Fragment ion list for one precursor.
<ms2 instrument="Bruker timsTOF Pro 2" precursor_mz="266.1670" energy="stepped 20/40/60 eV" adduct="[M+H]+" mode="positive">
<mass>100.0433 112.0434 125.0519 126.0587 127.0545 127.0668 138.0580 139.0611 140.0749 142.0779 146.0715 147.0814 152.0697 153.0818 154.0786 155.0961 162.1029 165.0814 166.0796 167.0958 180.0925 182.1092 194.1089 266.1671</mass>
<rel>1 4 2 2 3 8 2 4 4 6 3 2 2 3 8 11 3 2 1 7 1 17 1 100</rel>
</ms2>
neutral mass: 265.1590
precursor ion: C14H21FN3O+
formula: C14H20FN3O
groups: aniline nitrogen, pyrimidine, aryl fluoride
smiles: CCc1ncnc(N(CC2CCOC2)C2CC2)c1F
